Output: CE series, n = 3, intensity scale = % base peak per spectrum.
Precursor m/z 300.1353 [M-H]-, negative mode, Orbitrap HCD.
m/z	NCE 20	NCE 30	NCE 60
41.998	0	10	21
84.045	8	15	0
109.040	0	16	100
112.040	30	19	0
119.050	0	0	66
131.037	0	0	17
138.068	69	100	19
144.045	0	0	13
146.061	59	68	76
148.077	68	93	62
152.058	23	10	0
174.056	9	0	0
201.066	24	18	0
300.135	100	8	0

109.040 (C5H5N2O-) becomes the base peak at high energy, while 300.135 (C16H18N3O3-) holds that role at low energy.
Question: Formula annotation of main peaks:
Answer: 152.058 C7H8N2O2-; 148.077 C9H10NO-; 146.061 C9H8NO-; 144.045 C9H6NO-; 138.068 C6H8N3O-; 131.037 C8H5NO-; 119.050 C8H7O-; 109.040 C5H5N2O-
Question: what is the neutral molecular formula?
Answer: C16H19N3O3
Question: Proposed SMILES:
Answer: CCc1onc(C)c1NC(=O)N1CCc2ccc(O)cc2C1
